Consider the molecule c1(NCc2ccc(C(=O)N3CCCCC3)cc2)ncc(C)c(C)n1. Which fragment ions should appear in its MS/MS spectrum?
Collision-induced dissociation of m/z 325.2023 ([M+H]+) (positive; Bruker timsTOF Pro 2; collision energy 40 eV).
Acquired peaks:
(84.0807, 15) <C5H10N+>
(91.0546, 100) <C7H7+>
(105.0700, 4)
(119.0495, 3) <C8H7O+>
(131.0863, 3)
(136.0874, 17) <C7H10N3+>
(160.0764, 3) <C10H10NO+>
(173.1201, 2) <C12H15N+>
(174.1282, 37) <C12H16N+>
(184.1125, 5) <C13H14N+>
(187.0992, 4)
(201.1156, 5)
(202.1232, 48) <C13H16NO+>
(212.1183, 5) <C13H14N3+>
(240.1133, 4) <C14H14N3O+>
(325.2021, 3) <C19H25N4O+>
CCS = 181.9
